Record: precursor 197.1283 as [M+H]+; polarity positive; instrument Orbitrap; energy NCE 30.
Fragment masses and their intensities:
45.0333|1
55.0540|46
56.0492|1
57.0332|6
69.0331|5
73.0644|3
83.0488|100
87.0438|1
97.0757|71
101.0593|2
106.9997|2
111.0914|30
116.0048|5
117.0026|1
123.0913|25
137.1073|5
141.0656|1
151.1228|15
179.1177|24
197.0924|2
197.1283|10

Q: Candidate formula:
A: C10H16N2O2
Q: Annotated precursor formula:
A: C10H17N2O2+
Q: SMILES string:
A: Cc1cc(C)n(C(C)C(C)C(=O)O)n1
